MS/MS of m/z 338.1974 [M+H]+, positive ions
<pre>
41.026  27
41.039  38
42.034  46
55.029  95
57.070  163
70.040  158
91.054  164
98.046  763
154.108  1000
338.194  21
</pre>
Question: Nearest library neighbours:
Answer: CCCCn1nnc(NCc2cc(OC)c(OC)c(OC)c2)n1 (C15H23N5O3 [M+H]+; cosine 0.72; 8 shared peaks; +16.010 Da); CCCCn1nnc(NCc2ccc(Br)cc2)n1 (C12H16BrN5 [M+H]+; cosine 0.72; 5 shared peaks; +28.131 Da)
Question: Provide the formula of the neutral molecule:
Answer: C19H23N5O
Question: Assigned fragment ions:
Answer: 154.108 C6H12N5+; 98.046 C2H4N5+; 91.054 C7H7+
Question: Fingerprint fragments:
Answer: 91.054 = benzyl/tropylium; 57.070 = butyl cation
Question: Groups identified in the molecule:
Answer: benzene ring
Question: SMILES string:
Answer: CCCCn1nnc(NCc2ccc(OCc3ccccc3)cc2)n1
Question: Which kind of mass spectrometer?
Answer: Orbitrap ID-X, MSn scans merged into one pseudo-MS2
Question: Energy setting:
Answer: NCE 15/20/40/60 merged
